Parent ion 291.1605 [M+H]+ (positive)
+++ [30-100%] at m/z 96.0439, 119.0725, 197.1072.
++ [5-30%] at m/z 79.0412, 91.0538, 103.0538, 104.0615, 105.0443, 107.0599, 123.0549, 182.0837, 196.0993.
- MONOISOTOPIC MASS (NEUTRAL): 290.1531
- What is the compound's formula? C18H18N4
- Deduce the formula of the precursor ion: C18H19N4+
- Likely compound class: Benzene and substituted derivatives / Benzylamines
- Identify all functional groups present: benzene ring; pyridine
- Give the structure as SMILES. c1ccc(NCc2ccc(CNc3ccccn3)cc2)nc1
- Instrument: Orbitrap ID-X
- CE: 60% (normalized)
